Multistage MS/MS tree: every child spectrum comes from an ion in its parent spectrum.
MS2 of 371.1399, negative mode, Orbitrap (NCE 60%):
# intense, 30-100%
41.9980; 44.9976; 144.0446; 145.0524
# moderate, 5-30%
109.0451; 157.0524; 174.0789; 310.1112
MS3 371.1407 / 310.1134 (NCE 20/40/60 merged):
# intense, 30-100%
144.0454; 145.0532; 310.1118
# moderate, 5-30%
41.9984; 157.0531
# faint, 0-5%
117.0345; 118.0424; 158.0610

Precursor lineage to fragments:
C20H20FN2O4-, minus C2H5O2 gives C18H15FN2O2-
{"adduct": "[M+HCOO]-", "formula": "C19H19FN2O2", "smiles": "c1cc2[nH]cc(CCNC(=O)Cc3ccc(F)cc3)c2cc1OC"}
